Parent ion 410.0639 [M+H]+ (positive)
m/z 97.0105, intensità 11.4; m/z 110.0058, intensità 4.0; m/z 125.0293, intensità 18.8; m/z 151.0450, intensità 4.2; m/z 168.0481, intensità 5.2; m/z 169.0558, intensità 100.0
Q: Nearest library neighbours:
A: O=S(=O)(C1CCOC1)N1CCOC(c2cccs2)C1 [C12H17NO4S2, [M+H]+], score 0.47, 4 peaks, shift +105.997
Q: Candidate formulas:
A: C17H16FN3O4S2 (0.0 ppm), C10H17ClF5NO8 (+0.8 ppm), C17H16NO9P (+0.9 ppm), C18H12FN7S2 (-3.3 ppm), C15H16ClN7OS2 (+4.9 ppm); 117 CHNOPSFCl formulas within 5 ppm
Q: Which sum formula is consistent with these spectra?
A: C17H16FN3O4S2
Q: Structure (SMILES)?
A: c12cc[nH]c(=O)c1cc(NS(=O)(=O)c1ccc(N3CCC(O)C3)s1)c(F)c2
Q: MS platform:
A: Orbitrap ID-X
Q: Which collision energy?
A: NCE 60
